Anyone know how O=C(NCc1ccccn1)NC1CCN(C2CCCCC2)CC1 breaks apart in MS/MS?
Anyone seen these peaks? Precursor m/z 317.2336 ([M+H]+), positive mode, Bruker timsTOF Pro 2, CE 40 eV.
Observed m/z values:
209.1656 = 100 "C12H21N2O+"
166.1597 = 10 "C11H20N+"
135.0563 = 29 "C7H7N2O+"
127.0874 = 59 "C6H11N2O+"
109.0768 = 21 "C6H9N2+"
92.0501 = 32 "C6H6N+"
84.0815 = 29 "C5H10N+"
83.0861 = 12 "C6H11+"
82.0658 = 3 "C5H8N+"
